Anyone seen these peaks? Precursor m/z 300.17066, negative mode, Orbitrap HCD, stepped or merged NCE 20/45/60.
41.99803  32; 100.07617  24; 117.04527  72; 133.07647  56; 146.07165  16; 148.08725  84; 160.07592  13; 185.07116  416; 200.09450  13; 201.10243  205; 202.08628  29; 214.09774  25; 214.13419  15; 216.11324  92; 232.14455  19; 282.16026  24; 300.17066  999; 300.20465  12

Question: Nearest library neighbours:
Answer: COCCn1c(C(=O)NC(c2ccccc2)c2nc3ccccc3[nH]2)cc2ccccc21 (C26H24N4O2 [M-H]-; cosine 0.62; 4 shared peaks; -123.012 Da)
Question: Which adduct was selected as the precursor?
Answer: [M-H]-
Question: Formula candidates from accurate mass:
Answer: C12H23F4N3O (+0.7 ppm), C12H24ClN7 (-0.8 ppm), C14H27ClF3N (-1.6 ppm), C17H23N3O2 (-3.6 ppm); 8 CHNOPSFCl formulas within 5 ppm
Question: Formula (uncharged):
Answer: C17H23N3O2
Question: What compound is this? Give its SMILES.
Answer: C(C)(=NNC(=O)CCCC)c1cccc(NC(=O)C2CC2)c1
